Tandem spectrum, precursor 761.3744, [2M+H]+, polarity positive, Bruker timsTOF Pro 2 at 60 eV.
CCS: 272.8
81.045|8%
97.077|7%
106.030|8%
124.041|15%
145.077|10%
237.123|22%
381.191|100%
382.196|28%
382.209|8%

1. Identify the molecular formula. C21H24N4O3
2. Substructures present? amide; alcohol; benzene ring; imidazole
3. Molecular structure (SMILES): O=C(CCc1ccon1)NC1CC(Cn2ccnc2-c2ccccc2)CC1O
